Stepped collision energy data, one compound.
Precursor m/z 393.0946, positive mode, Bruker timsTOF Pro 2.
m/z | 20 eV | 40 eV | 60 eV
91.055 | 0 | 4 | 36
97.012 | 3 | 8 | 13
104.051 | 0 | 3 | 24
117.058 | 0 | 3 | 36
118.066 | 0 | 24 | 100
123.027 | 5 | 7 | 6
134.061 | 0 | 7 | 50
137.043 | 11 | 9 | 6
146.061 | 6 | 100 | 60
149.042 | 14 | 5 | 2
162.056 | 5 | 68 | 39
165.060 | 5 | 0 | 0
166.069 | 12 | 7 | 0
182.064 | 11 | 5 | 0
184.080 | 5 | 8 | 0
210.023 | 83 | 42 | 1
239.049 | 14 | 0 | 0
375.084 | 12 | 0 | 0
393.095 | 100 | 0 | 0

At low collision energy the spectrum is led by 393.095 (C18H21N2O4S2+); at high energy, 118.066 (C8H8N+) takes over.
Adduct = [M+H]+
Formula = C18H20N2O4S2
Smiles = O=C1CCc2cc(S(=O)(=O)N3CC(CO)C(c4ccsc4)C3)ccc2N1
